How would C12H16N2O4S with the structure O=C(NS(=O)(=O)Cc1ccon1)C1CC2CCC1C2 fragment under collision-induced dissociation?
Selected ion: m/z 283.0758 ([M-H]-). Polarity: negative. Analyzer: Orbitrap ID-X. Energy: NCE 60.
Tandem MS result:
strong (>30%): 41.9983 [CNO-] 138.0928 [C8H12NO-]
medium (5-30%): 65.0396 [C5H5-] 77.9655 [NO2S-]
weak (<5%): 41.0031 [C2HO-] 50.0035 [C3N-] 68.0141 [C3H2NO-] 69.0345 79.9573 [O3S-] 80.0142 [C4H2NO-] 162.0929
